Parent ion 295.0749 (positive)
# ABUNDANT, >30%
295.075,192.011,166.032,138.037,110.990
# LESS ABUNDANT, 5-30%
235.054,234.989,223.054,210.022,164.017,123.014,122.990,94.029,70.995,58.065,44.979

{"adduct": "[M+H]+", "candidate_formulas": "C11H8F2N6O2 (-0.2 ppm), C13H14N2O4S (+0.7 ppm), C11H16FO6P (+2.6 ppm), C15H16Cl2N2 (-4.9 ppm), C7H17Cl2FN4O3 (+4.9 ppm); 30 CHNOPSFCl formulas within 5 ppm", "formula": "C13H14N2O4S", "rdbe": "8", "groups": "carboxylic acid; amide; furan; thiazole", "smiles": "Cc1sc(-c2ccco2)nc1C(=O)N(C)C(C)C(=O)O", "instrument": "Orbitrap ID-X, MSn scans merged into one pseudo-MS2", "collision_energy": "merged NCE 20/30/40/45/60"}
